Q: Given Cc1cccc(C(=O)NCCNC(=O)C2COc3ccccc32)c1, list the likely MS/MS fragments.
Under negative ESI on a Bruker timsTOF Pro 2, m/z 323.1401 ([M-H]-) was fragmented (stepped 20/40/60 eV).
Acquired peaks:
strong (>30%): 177.1041 [C10H13N2O-] 323.1380
medium (5-30%): 119.0509 [C8H7O-]
weak (<5%): 93.0342 [C6H5O-] 188.0624
